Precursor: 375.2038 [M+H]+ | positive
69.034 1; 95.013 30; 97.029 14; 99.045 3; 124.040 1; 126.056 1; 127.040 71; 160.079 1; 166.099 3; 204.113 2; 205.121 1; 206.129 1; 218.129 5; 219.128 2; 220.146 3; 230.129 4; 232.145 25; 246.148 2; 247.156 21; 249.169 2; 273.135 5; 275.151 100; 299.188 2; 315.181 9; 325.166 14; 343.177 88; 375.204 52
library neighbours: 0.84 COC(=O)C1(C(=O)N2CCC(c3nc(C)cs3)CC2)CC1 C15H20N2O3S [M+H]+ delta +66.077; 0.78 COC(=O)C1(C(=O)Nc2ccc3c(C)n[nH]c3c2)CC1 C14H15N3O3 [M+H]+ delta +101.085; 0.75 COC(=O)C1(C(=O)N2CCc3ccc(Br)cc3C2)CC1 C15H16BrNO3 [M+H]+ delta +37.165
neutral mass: 374.1954
candidate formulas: C13H32Cl2N6O2 (+0.4 ppm), C19H26N4O4 (+3.0 ppm), C17H34ClF2O2P (+3.3 ppm), C13H31ClN4O6 (+8.8 ppm), C17H26N8S (-9.6 ppm); 61 CHNOPSFCl formulas within 10 ppm
formula: C19H26N4O4
smiles: COC(=O)C1(C(=O)N2CCC(c3nccc(N4CCOCC4)n3)CC2)CC1
name: methyl 1-{4-[4-(morpholin-4-yl)pyrimidin-2-yl]piperidine-1-carbonyl}cyclopropane-1-carboxylate
instrument: Bruker timsTOF Pro 2
collision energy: 40 eV
ccs: 190.5
